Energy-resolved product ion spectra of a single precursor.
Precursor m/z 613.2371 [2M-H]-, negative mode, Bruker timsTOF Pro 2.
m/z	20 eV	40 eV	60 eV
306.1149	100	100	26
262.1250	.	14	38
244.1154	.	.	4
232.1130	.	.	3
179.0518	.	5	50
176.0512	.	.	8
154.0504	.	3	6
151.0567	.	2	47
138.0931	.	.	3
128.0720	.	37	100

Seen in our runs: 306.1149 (C16H17FNO4-) tops the low-energy scan, 128.0720 (C6H10NO2-) tops the high-energy scan.
formula: C16H18FNO4
smiles: O=C(NC(CC1CC1)C(=O)O)C1COc2cc(F)ccc2C1
